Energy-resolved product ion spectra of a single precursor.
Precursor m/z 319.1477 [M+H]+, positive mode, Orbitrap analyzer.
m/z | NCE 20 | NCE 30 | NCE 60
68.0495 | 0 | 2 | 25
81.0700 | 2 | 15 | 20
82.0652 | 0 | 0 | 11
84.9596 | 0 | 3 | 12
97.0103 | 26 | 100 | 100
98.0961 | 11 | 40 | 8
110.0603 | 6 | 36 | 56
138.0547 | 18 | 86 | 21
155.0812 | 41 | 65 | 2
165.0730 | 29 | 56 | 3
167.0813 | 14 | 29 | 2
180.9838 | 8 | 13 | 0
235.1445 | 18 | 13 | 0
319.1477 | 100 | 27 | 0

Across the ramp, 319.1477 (C17H23N2O2S+) is the base peak at the low end and 97.0103 (C5H5S+) at the high end.
Suggest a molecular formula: C17H22N2O2S. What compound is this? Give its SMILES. C1(CNC(=O)Cc2c(C)noc2C)(c2cccs2)CCCC1.
